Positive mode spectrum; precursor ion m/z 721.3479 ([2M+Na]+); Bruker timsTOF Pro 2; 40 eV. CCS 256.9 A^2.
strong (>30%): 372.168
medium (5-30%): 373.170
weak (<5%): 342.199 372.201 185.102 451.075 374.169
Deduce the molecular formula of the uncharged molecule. C21H23N3O2
